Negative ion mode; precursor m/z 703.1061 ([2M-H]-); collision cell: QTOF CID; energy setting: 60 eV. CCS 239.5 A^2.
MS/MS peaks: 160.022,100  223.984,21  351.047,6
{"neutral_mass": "352.0551", "formula": "C15H16N2O4S2"}
